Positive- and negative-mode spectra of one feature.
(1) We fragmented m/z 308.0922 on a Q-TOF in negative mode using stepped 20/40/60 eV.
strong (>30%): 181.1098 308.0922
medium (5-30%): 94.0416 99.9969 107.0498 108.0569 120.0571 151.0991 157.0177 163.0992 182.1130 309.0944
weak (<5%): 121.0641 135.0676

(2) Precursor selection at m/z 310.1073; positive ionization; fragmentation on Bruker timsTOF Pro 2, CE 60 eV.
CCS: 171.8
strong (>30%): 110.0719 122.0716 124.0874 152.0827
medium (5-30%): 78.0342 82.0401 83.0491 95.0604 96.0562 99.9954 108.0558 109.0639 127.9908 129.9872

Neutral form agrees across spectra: 309.0995 from 308.0922 as [M-H]-, 309.1000 from 310.1073 as [M+H]+.
Candidate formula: C13H16ClN5O2
Major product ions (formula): from the [M-H]- precursor, 181.1098 C8H13N4O-; 157.0177 C6H6ClN2O-; 120.0571 C6H6N3-; 108.0569 C5H6N3-; 94.0416 C4H4N3-
Structure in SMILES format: c1n[nH]c(C2CCOC2CN(C)C(=O)c2cc(Cl)c[nH]2)n1
